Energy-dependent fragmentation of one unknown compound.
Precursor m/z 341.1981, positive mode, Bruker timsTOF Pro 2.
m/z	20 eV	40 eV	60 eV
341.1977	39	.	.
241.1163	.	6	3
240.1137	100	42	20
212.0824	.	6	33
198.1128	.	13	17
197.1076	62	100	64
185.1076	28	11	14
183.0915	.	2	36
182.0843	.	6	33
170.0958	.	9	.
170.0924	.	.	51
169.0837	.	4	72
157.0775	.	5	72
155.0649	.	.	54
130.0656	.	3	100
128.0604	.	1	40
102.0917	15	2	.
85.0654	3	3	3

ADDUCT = [M+H]+
FRAGMENTS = 240.1137 C14H14N3O+, 212.0824 C12H10N3O+, 197.1076 C13H13N2+, 185.1076 C12H13N2+, 183.0915 C12H11N2+, 182.0843 C12H10N2+, 157.0775 C10H9N2+, 102.0917 C5H12NO+
FORMULA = C19H24N4O2
SMILES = O=C(NCc1ccc(-n2ccc(C3CC3)n2)cc1)NC1CCCOC1
